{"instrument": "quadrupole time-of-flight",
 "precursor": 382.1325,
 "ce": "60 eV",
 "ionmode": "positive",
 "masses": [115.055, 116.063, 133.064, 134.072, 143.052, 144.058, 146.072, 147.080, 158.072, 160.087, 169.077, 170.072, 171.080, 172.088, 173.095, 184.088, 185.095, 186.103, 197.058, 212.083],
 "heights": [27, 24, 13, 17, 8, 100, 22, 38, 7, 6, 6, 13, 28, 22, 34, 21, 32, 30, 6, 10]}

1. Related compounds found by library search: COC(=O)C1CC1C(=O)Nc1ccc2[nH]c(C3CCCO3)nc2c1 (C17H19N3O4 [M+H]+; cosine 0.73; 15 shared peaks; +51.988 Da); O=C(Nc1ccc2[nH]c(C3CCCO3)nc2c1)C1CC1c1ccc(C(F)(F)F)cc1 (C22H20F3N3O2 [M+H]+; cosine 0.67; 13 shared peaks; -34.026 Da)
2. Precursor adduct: [M+H]+
3. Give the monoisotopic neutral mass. 381.1244
4. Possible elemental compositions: C21H20ClN3O2 (+2.1 ppm), C11H26ClFN3O6P (+5.4 ppm), C17H24N3O3PS (-6.2 ppm), C18H20FNO7 (+7.5 ppm); 115 CHNOPSFCl formulas within 10 ppm
5. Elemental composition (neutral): C21H20ClN3O2
6. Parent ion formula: C21H21ClN3O2+
7. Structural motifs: amide, benzene ring, imidazole, aryl chloride
8. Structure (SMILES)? O=C(Nc1ccc2[nH]c(C3CCCO3)nc2c1)C1CC1c1ccccc1Cl
